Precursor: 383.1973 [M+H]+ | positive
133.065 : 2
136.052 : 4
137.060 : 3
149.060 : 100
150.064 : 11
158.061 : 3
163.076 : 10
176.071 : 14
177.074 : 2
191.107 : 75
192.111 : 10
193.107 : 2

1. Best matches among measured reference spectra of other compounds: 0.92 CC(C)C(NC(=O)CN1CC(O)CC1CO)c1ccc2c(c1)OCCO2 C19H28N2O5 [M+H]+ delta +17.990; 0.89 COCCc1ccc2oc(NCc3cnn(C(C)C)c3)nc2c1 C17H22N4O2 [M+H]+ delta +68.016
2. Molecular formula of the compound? C22H26N2O4
3. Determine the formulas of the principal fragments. 191.107 C12H15O2+, 176.071 C10H10NO2+, 163.076 C10H11O2+, 149.060 C9H9O2+, 136.052 C8H8O2+
4. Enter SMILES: CC(C)C(NC(=O)N1CCc2ccc(O)cc2C1)c1ccc2c(c1)OCCO2
5. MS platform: Bruker timsTOF Pro 2
6. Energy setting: 40 eV
7. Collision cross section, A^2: 198.8
